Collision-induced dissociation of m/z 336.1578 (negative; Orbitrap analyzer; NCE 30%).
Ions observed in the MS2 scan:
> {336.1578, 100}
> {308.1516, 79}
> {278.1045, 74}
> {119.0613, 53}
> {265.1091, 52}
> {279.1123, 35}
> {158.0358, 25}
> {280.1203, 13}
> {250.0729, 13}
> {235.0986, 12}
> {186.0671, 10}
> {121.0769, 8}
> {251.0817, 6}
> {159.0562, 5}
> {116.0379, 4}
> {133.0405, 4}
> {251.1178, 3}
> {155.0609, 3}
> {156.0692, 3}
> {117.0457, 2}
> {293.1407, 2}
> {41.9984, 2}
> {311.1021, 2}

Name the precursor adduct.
[M-H]-
Formula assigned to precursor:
C17H18N7O-
Which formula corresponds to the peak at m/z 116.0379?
C7H4N2-
Proposed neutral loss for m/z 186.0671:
C7H10N4
What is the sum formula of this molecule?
C17H19N7O
Equivalents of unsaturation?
12
Identify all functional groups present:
amide, benzene ring, imidazole
Canonical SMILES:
CCn1nnnc1-c1cccc(NC(=O)c2cnc3n2CCCC3)c1
